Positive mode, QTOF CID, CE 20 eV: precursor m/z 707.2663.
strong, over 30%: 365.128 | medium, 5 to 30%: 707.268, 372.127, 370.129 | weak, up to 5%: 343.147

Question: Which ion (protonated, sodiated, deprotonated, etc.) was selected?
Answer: [2M+Na]+
Question: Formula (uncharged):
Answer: C19H19FN2O3
